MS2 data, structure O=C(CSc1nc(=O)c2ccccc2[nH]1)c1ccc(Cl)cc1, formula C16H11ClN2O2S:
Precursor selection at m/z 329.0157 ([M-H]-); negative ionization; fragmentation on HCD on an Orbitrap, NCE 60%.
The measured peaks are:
41.998 12
116.037 5
144.032 4
145.040 47
156.988 6
161.035 26
184.982 3
189.012 5
190.020 100
